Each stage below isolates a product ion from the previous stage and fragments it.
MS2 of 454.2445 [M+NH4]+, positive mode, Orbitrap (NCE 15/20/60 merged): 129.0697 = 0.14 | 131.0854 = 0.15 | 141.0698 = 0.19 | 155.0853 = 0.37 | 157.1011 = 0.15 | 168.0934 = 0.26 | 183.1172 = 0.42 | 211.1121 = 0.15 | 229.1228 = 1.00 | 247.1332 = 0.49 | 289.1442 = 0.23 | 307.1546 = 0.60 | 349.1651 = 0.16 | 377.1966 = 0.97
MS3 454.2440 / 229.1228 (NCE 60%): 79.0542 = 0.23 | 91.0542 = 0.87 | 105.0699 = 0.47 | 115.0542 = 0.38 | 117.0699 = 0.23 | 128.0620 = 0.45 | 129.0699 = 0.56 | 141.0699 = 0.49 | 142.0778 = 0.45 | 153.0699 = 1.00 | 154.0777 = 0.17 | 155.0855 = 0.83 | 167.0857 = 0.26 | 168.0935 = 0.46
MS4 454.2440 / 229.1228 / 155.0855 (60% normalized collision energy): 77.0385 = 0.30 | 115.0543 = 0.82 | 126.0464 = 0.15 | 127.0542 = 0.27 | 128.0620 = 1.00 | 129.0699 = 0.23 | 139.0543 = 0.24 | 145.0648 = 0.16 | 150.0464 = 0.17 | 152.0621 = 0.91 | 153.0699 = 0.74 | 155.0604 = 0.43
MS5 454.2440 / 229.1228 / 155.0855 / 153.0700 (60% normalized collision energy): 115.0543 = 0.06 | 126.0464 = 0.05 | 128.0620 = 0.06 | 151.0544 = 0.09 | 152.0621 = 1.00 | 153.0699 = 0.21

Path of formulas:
C23H36NO8+, minus C8H19NO6 gives C15H17O2+
Deduce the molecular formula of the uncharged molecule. C23H32O8. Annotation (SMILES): C1(=O)OC2CC(COC(=O)C(C)C)=C(C(C)CCCOC(C)=O)C(OC(C)=O)C2C1=C. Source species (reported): Eriophyllum lanatum.
